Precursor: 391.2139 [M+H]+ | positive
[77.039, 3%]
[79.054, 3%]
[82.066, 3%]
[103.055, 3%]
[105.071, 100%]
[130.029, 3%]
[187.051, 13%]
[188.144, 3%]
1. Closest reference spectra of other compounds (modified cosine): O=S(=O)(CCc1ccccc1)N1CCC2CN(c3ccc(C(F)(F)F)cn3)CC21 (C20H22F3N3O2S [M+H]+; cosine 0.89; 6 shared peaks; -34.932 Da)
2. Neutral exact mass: 390.2056
3. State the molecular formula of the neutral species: C23H26N4O2
4. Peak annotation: 188.144 C13H18N+, 187.051 C10H7N2O2+, 105.071 C8H9+
5. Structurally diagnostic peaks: 77.039 = phenyl
6. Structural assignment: Cc1noc(-c2ccccc2C(=O)NC2CCN(Cc3ccccc3C)CC2)n1
7. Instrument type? Bruker timsTOF Pro 2
8. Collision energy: 40 eV
9. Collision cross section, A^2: 191.0
